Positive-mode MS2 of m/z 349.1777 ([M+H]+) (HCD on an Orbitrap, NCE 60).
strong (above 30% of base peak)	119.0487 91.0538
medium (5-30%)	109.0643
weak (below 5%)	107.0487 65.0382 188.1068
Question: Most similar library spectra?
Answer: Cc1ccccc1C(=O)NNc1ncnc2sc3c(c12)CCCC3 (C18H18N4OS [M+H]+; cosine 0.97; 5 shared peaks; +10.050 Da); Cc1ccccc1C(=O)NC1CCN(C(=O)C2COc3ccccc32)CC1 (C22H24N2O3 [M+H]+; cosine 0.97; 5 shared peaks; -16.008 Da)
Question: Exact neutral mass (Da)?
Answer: 348.1699
Question: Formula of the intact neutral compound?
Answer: C19H20N6O
Question: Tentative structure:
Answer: Cc1ccccc1C(=O)N1CCN(c2cc(-n3cccn3)ncn2)CC1
